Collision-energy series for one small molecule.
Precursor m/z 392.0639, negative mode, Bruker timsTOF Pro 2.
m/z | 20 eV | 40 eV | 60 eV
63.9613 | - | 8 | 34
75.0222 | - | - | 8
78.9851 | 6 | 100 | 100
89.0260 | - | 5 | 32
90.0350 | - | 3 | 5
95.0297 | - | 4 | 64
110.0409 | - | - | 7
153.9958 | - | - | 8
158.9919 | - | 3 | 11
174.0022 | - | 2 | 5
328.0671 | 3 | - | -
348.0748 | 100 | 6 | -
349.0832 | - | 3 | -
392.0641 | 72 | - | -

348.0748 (C14H19FNO4S2-) dominates at low energy and 78.9851 (CH3O2S-) at high energy.
Adduct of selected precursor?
[M-H]-
What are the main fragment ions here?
348.0748 C14H19FNO4S2-; 158.9919 C6H4FO2S-; 95.0297 C6H4F-; 78.9851 CH3O2S-; 63.9613 O2S-
Q: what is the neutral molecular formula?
C15H20FNO6S2
Suggested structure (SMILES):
CS(=O)(=O)CC1CCC(NS(=O)(=O)c2ccc(C(=O)O)cc2F)CC1
